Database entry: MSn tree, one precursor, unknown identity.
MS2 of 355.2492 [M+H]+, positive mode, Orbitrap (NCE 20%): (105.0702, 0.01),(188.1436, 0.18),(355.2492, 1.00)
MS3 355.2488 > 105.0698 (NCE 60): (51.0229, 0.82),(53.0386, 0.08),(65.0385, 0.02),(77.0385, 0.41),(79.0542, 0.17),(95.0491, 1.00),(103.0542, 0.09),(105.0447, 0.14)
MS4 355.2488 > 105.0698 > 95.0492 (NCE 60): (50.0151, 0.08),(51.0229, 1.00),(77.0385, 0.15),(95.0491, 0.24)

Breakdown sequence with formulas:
C21H31N4O+ -(C13H22N4O)-> C8H9+
1. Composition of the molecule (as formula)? C21H30N4O
2. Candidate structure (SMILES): c1ccccc1CCN1CCC(NC(=O)CCc2cnn(C)c2C)CC1
